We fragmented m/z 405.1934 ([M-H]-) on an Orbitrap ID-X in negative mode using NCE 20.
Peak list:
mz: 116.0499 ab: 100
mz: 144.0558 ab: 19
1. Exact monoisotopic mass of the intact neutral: 406.2005
2. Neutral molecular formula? C23H26N4O3
3. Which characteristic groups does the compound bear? ester, ketone, benzene ring
4. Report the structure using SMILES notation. CCOC(=O)C1=C(C)NC2=C(C(=O)CC(C)(C)C2)C1c1cn(-c2ccccc2)nn1
